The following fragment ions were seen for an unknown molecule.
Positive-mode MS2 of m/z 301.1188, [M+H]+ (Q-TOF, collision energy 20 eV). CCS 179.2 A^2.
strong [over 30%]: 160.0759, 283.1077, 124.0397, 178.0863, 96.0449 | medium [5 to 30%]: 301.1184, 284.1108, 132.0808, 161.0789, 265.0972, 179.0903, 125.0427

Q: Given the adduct [M+H]+, what is the neutral mass? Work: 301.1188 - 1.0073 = 300.1115 Da.
Even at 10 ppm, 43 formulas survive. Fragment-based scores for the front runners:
C9H22ClN4O3P -0.9 ppm, 65%
C16H16N2O4 +1.7 ppm, 80%
C10H17N6O3P +5.2 ppm, 68%
Given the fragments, C16H16N2O4 is the most plausible formula (+1.7 ppm; RDBE 10).
Given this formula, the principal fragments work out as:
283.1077 C16H15N2O3+, loss of water (H2O)
265.0972 C16H13N2O2+, loss of two waters (H4O2)
178.0863 C10H12NO2+, loss of C6H5NO2
160.0759 C10H10NO+, loss of C6H7NO3
132.0808 C9H10N+, loss of C7H7NO4
124.0397 C6H6NO2+, loss of C10H11NO2
96.0449 C5H6NO+, loss of C11H11NO3
Likely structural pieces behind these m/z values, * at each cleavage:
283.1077 *C(=O)C1CC1c1ccc(NC(=O)Cc2cc(C)on2)cc1
178.0863 *Nc1ccc(C2CC2C(=O)O)cc1
132.0808 *Nc1ccc(C2CC2*)cc1
124.0397 *C(=O)Cc1cc(C)on1
Output: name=rac-(1R,2R)-2-{4-[2-(5-methyl-1,2-oxazol-3-yl)acetamido]phenyl}cyclopropane-1-carboxylic acid; formula=C16H16N2O4; smiles=Cc1cc(CC(=O)Nc2ccc(C3CC3C(=O)O)cc2)no1
